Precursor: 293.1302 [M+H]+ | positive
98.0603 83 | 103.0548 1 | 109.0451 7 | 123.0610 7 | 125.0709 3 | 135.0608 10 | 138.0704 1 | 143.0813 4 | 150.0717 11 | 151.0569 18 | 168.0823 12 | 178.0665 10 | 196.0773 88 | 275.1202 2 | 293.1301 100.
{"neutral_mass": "292.1223", "formula": "C15H17FN2O3", "fragments": "196.0773 C10H11FNO2+; 178.0665 C10H9FNO+; 168.0823 C9H11FNO+; 151.0569 C9H8FO+; 150.0717 C9H9FN+; 135.0608 C9H8F+; 123.0610 C8H8F+; 98.0603 C5H8NO+", "smiles": "CN1C(=O)CCC1C(=O)NC1(c2ccccc2F)COC1", "instrument": "Bruker timsTOF Pro 2", "collision_energy": "20 eV", "ccs": "170.0"}
